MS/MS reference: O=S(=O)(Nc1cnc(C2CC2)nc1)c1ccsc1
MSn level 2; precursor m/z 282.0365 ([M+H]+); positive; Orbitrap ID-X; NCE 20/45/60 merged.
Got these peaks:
mz,intensity
282.0369,999
134.0710,571
135.0787,429
107.0601,300
108.0679,297
109.0632,150
68.0492,86
82.0523,38
180.9840,27
119.0601,26
80.0492,21
